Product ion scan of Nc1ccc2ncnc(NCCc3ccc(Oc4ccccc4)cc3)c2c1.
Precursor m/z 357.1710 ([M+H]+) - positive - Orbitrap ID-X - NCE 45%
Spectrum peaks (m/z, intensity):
MZ & Abundance \\
91.054 & 0.15 \\
103.054 & 0.06 \\
104.062 & 0.07 \\
119.049 & 0.12 \\
141.070 & 0.03 \\
161.082 & 0.09 \\
169.101 & 0.06 \\
173.082 & 0.07 \\
174.090 & 0.03 \\
178.078 & 0.03 \\
179.086 & 0.08 \\
181.065 & 0.02 \\
182.073 & 0.06 \\
197.096 & 1.00 \\
357.171 & 0.15 \\
